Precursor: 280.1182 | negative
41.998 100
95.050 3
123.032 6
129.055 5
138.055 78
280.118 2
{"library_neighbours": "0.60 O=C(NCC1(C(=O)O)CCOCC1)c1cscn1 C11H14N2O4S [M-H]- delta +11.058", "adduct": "[M-H]-", "formula": "C14H19NO5", "precursor_ion": "C14H18NO5-", "fragments": "138.055 C7H8NO2-; 123.032 C6H5NO2-; 41.998 CNO-", "groups": "carboxylic acid, amide, furan", "smiles": "Cc1cc(C(=O)NCC2(C(=O)O)CCOCC2)c(C)o1", "instrument": "Orbitrap ID-X", "collision_energy": "45% (normalized)"}
